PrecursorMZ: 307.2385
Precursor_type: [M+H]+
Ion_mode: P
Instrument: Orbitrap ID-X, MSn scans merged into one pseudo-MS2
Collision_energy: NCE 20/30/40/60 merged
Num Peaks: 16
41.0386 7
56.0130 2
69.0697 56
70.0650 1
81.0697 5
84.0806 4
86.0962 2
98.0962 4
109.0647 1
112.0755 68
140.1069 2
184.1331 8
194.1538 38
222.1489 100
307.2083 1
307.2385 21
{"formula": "C18H30N2O2", "fragments": "222.1489 C13H20NO2+; 194.1538 C12H20NO+; 112.0755 C6H10NO+; 69.0697 C5H9+; 41.0386 C3H5+", "smiles": "O=C(C1CCC(C(=O)N2CCCCC2)CC1)N1CCCCC1"}
